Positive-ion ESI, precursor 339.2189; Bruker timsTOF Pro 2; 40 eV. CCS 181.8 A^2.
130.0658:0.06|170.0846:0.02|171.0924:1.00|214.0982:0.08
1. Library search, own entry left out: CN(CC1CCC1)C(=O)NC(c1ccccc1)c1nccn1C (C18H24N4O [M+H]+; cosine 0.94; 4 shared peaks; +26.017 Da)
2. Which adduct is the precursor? [M+H]+
3. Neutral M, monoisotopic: 338.2107
4. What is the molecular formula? C20H26N4O
5. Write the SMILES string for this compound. CC(C1CC1)N(C(=O)NC(c1ccccc1)c1nccn1C)C1CC1
